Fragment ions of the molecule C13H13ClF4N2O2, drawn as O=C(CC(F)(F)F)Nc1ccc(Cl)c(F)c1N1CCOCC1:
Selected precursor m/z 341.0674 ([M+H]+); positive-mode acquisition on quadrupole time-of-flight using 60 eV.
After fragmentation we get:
strong (>30%): 171.013 111.006 204.050 209.029 137.051 145.009 83.010 210.036 183.013 135.048 159.012 180.997 184.020 90.999
medium (5-30%): 239.019
Collision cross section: 163.4
